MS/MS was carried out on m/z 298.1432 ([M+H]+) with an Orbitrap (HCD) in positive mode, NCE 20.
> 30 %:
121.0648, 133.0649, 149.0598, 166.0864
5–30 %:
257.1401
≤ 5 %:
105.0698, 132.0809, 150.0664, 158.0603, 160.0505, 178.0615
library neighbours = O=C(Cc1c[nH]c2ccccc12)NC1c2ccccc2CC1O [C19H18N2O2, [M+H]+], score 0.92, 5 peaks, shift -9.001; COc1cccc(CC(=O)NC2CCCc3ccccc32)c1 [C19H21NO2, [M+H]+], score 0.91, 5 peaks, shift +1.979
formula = C18H19NO3
groups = amide, alcohol, methoxy, benzene ring
smiles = c1ccc(OC)cc1CC(=O)NC1c2ccccc2CC1O
